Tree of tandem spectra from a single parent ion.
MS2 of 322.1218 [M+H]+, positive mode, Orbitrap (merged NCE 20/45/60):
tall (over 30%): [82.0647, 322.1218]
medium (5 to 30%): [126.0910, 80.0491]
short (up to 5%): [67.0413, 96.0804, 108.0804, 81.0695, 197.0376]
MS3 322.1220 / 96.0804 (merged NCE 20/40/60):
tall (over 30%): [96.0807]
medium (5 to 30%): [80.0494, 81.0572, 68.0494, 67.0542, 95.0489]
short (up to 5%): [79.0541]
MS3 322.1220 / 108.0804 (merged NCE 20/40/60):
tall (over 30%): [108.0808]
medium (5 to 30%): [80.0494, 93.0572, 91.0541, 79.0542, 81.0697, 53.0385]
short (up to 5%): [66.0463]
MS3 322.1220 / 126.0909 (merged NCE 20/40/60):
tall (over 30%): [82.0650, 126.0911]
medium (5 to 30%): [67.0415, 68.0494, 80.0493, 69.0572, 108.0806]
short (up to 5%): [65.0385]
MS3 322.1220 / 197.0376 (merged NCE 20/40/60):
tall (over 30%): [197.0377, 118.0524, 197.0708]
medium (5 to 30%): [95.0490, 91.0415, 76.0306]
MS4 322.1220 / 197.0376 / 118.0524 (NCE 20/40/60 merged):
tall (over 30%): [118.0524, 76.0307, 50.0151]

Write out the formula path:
C15H20N3O3S+, minus C9H10N2O3S gives C6H10N+
C15H20N3O3S+, minus C7H11NO gives C8H9N2O2S+, minus CH3O2S gives C7H6N2+
{"formula": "C15H19N3O3S", "smiles": "C1(CCc2nc(-c3ccc(S(C)(=O)=O)cc3)no2)CCNC1"}
